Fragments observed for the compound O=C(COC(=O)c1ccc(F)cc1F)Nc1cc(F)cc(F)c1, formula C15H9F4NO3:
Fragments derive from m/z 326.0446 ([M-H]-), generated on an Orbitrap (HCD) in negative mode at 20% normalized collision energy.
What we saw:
#m/z	intensity (%)
113.0203	24
151.0193	3
157.0098	100
212.0155	2
250.0477	20
278.0426	24
306.0374	4
326.0436	9
